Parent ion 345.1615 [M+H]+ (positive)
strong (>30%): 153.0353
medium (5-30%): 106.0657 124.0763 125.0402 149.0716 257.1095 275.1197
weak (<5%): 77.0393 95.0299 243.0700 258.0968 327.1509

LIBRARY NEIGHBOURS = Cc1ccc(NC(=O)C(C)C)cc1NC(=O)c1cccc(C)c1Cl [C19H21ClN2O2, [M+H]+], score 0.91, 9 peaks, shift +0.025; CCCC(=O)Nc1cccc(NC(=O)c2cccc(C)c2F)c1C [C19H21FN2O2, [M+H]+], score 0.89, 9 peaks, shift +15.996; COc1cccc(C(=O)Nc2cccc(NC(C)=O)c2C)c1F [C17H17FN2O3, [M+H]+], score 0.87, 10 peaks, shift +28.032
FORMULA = C19H21FN2O3
FRAGMENTS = 153.0353 C8H6FO2+, 125.0402 C7H6FO+, 106.0657 C7H8N+
GROUPS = amide; methoxy; benzene ring; aryl fluoride
SMILES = COc1cc(C(=O)Nc2cc(NC(=O)C(C)C)ccc2C)ccc1F
NAME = 4-fluoro-3-methoxy-N-[2-methyl-5-(2-methylpropanamido)phenyl]benzamide
INSTRUMENT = Bruker timsTOF Pro 2
COLLISION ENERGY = 40 eV
CCS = 187.0
